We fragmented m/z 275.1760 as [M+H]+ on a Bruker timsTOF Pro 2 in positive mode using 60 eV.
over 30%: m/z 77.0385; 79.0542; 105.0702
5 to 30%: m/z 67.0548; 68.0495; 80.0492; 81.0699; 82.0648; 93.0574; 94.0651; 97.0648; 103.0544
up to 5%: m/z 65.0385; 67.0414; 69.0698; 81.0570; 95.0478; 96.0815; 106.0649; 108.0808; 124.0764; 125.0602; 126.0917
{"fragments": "105.0702 C8H9+, 79.0542 C6H7+, 77.0385 C6H5+", "formula": "C16H22N2O2", "groups": "amide, secondary amine, benzene ring, pyrrolidine", "smiles": "Cc1ccc(CNC(=O)C23CNCC2CCOC3)cc1"}
